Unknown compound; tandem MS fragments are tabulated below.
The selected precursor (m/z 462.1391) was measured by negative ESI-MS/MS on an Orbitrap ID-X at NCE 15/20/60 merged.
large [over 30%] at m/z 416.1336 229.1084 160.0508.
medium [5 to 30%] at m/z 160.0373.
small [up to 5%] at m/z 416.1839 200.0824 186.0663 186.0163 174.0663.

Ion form [M+HCOO]-; neutral M computed as 462.1391 - 44.9982 = 417.1409.
Taking C20H18F3N5O2 from the 80 candidates at 5 ppm (-0.9 ppm error, RDBE 13).
So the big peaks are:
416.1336 C20H17F3N5O2-, loss of formic acid from the adduct (CH2O2)
229.1084 C12H13N4O-, loss of C9H6F3NO3
160.0373 C7H5F3N-, loss of C14H14N4O4
Annotation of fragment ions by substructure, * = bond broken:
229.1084 *N1CCN(c2ccc(-c3ccco3)nn2)CC1
160.0373 *Nc1ccc(C(F)(F)F)cc1
The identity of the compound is n1nc(-c2ccco2)ccc1N1CCN(C(=O)Nc2ccc(C(F)(F)F)cc2)CC1, formula C20H18F3N5O2.
